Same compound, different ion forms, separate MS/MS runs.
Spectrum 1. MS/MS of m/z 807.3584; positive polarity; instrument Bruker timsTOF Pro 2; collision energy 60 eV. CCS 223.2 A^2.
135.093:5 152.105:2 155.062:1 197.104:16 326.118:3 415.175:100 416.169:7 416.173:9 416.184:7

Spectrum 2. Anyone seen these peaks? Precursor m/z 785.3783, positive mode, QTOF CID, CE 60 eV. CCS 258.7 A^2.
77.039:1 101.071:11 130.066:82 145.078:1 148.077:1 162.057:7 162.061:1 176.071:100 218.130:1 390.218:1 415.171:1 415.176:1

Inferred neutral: 392.1846 from 807.3584 as [2M+Na]+; 392.1855 from 785.3783 as [2M+H]+
Formula	C22H24N4O3
Fragments	from the [2M+H]+ precursor, 176.071 C10H10NO2+, 162.057 C9H8NO2+, 130.066 C9H8N+, 101.071 C4H9N2O+
Smiles	CCN(Cc1ccc2[nH]ccc2c1)C(=O)NC(C)c1ccc2c(c1)NC(=O)CO2
